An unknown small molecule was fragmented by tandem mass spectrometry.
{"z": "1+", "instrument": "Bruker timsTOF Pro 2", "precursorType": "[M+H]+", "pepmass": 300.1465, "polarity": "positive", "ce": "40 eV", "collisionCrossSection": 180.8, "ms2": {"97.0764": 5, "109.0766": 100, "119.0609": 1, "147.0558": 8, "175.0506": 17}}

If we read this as [M+H]+, the neutral should be 300.1465 - 1.0073 = 299.1392 Da.
Accurate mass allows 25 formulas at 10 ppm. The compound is C15H17N5O2 (+3.3 ppm, 10 rings plus double bonds).
Key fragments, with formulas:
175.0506 C9H7N2O2+, loss of C6H11N3
147.0558 C8H7N2O+, loss of C7H11N3O
109.0766 C6H9N2+, loss of C9H9N3O2
97.0764 C5H9N2+, loss of C10H9N3O2
Conclusion: N-[(1,5-dimethyl-1H-pyrazol-4-yl)methyl]-1-methyl-2-oxo-2,3-dihydro-1H-1,3-benzodiazole-5-carboxamide, C15H17N5O2, Cc1c(CNC(=O)c2ccc3c(c2)[nH]c(=O)n3C)cnn1C.
